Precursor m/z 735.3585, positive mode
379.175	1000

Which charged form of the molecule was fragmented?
[2M+Na]+
neutral_monoisotopic_mass:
356.1848
Give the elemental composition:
C19H24N4O3
Top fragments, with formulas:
379.175 C19H24N4NaO3+
double_bond_equivalents:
10
MS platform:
Bruker timsTOF Pro 2
Which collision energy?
20 eV
Collision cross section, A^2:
264.0
